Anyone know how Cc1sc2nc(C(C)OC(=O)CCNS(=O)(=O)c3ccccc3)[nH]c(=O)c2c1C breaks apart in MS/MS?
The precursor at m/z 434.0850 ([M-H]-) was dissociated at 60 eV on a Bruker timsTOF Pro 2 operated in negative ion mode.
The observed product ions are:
63.9622 ... 23
78.9728 ... 60
79.9808 ... 52
92.0503 ... 454
156.0123 ... 755
179.0281 ... 135
205.0444 ... 1000
223.0542 ... 57
CCS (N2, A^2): 274.2
